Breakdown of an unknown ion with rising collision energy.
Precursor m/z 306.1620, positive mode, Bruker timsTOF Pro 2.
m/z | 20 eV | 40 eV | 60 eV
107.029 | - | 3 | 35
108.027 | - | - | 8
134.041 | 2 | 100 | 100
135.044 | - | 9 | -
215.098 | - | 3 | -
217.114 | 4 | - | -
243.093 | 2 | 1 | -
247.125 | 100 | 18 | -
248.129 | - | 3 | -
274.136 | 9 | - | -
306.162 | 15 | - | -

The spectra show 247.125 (C14H16FN2O+) as the strongest signal at low energy, with 134.041 (C8H5FN+) taking its place at high energy.
ADDUCT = [M+H]+
FORMULA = C16H20FN3O2
SMILES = CNC(=O)C1(COC)CCCN1Cc1ccc(F)c(C#N)c1
NAME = 1-[(3-cyano-4-fluorophenyl)methyl]-2-(methoxymethyl)-N-methylpyrrolidine-2-carboxamide
